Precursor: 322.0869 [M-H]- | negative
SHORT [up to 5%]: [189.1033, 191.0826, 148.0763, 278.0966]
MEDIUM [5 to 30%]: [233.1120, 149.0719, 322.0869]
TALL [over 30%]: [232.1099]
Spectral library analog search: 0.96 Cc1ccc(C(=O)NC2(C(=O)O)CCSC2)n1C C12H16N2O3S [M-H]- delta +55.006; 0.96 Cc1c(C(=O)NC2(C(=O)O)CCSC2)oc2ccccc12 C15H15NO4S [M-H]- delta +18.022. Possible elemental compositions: C14H17N3O4S (+0.6 ppm), C11H15F2N3O6 (+4.0 ppm), C9H17F4N3O3S (+4.6 ppm); 65 CHNOPSFCl formulas within 10 ppm. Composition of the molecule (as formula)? C14H17N3O4S. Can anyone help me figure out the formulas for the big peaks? 232.1099 C12H14N3O2-; 191.0826 C10H11N2O2-; 189.1033 C11H13N2O-; 149.0719 C8H9N2O-. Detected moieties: carboxylic acid; amide; urea; thioether; benzene ring. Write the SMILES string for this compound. NC(=O)NCc1ccc(C(=O)NC2(C(=O)O)CCSC2)cc1. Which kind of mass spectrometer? Bruker timsTOF Pro 2. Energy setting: 20/40/60 eV combined. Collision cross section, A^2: 183.7.
